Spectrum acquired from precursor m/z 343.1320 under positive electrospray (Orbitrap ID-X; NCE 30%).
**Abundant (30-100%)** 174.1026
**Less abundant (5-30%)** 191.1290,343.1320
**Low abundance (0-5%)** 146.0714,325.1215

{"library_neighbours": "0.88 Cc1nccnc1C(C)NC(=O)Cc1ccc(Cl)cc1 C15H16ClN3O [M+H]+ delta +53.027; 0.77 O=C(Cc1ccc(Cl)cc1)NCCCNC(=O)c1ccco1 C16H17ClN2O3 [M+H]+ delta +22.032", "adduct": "[M+H]+", "formula": "C18H19ClN4O", "smiles": "CCn1c(CCNC(=O)Cc2ccc(Cl)cc2)nc2cccnc21", "name": "2-(4-CHLOROPHENYL)-N-(2-{3-ETHYL-3H-IMIDAZO[4,5-B]PYRIDIN-2-YL}ETHYL)ACETAMIDE"}
